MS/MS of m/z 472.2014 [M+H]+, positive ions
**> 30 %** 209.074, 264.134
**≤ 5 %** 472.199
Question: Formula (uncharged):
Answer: C23H29N5O4S
Question: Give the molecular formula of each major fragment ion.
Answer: 264.134 C13H18N3O3+, 209.074 C10H13N2OS+
Question: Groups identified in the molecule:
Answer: methoxy; tertiary amine; urea; benzene ring; thiophene; pyrimidine
Question: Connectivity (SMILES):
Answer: CCN(Cc1nc2cc(OC)c(OC)cc2c(=O)[nH]1)C(=O)NCCN1CCc2sccc2C1
Question: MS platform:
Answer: Orbitrap ID-X
Question: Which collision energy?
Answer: NCE 15
